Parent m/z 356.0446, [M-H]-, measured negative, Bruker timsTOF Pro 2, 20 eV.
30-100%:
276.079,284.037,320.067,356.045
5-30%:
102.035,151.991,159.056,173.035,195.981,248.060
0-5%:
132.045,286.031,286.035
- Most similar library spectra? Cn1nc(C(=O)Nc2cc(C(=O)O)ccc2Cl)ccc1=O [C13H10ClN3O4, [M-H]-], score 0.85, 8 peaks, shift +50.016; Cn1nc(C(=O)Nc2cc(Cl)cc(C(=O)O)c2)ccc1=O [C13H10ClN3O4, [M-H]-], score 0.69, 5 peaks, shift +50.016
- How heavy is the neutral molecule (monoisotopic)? 357.0516
- Formula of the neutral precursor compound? C17H12ClN3O4
- Label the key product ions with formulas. 320.067 C17H10N3O4-; 276.079 C16H10N3O2-; 195.981 C8H3ClNO3-; 173.035 C9H5N2O2-; 159.056 C9H7N2O-
- Known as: 4-chloro-3-(3-methyl-4-oxo-3,4-dihydrophthalazine-1-amido)benzoic acid
- In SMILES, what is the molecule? Cn1nc(C(=O)Nc2cc(C(=O)O)ccc2Cl)c2ccccc2c1=O
